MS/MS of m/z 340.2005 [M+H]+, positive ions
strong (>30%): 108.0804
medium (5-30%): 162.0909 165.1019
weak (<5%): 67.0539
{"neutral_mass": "339.1947", "formula": "C20H25N3O2", "fragments": "165.1019 C9H13N2O+, 162.0909 C10H12NO+, 108.0804 C7H10N+", "groups": "amide; methoxy; benzene ring; indole", "smiles": "COc1ccc2c(ccn2CCCNC(=O)Cn2c(C)ccc2C)c1", "instrument": "Orbitrap ID-X", "collision_energy": "NCE 60"}
